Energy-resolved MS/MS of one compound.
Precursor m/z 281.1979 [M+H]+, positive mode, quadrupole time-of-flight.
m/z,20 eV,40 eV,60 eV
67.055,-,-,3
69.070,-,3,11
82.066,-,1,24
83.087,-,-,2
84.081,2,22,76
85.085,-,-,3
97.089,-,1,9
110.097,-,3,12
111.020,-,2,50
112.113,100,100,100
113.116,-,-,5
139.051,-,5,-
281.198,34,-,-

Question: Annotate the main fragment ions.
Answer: 112.113 C7H14N+, 111.020 C4H3N2O2+, 110.097 C7H12N+, 84.081 C5H10N+, 82.066 C5H8N+, 69.070 C5H9+
Question: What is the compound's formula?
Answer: C14H24N4O2
Question: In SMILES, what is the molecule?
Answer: CCOc1cc(C(=O)N(C)C2CCN(CC)CC2)n[nH]1
